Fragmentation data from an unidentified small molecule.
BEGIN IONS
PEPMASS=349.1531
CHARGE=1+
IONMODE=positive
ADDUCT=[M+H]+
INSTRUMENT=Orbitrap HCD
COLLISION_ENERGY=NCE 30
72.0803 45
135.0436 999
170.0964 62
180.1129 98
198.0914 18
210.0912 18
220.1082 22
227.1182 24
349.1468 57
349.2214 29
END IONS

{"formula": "C21H20N2O3", "groups": "amide, benzene ring", "smiles": "Cc1ccc(-n2cccc2CC(=O)NCc2ccc3c(c2)OCO3)cc1", "name": "N-[(2H-1,3-BENZODIOXOL-5-YL)METHYL]-2-[1-(4-METHYLPHENYL)-1H-PYRROL-2-YL]ACETAMIDE"}
